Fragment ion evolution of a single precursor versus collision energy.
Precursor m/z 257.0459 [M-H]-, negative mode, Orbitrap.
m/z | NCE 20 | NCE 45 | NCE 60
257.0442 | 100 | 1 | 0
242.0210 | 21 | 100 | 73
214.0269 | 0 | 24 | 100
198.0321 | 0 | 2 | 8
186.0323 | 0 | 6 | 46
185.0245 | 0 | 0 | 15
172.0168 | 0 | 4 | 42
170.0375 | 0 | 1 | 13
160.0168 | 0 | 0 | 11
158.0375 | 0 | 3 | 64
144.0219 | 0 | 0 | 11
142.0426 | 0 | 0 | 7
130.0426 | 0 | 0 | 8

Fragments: 242.0210 C13H6O5-; 214.0269 C12H6O4-
Formula: C14H10O5
Class: Benzopyrans / 1-benzopyrans
Smiles: COc1cc(O)cc2oc3cc(O)ccc3c(=O)c12
